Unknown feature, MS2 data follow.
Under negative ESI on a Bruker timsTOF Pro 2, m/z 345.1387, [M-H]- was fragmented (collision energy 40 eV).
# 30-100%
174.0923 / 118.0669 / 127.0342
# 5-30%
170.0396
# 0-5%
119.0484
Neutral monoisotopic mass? 346.1463. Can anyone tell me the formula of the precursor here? C17H21N4O2S-. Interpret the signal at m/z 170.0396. C6H8N3OS-. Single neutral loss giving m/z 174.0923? C6H9N3OS. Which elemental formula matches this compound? C17H22N4O2S. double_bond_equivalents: 9. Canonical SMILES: CCC(=O)Nc1ccc(C(C)NC(=O)NCc2scnc2C)cc1. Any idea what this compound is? N-{4-[1-({[(4-methyl-1,3-thiazol-5-yl)methyl]carbamoyl}amino)ethyl]phenyl}propanamide.
